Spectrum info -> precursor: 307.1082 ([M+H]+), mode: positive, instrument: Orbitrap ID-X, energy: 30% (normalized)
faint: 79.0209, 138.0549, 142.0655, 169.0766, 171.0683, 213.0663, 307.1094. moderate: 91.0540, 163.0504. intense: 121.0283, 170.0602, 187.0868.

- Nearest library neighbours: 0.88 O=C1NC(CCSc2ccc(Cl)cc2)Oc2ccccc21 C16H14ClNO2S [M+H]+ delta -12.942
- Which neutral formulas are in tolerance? C10H16ClFN6O2 (+0.6 ppm), C18H14N2O3 (+1.6 ppm), C16H16F2N2S (+2.3 ppm), C17H19ClO3 (-4.4 ppm); 26 CHNOPSFCl formulas within 5 ppm
- What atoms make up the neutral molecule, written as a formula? C18H14N2O3
- Peak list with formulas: 187.0868 C11H11N2O+; 170.0602 C11H8NO+; 163.0504 C8H7N2O2+; 138.0549 C7H8NO2+; 121.0283 C7H5O2+; 91.0540 C7H7+
- Which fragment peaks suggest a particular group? 91.0540 = benzyl/tropylium
- Count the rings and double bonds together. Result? 13
- Output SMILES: O=C(NN=Cc1c(O)ccc2ccccc12)c1ccccc1O
- Structure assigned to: HNASH
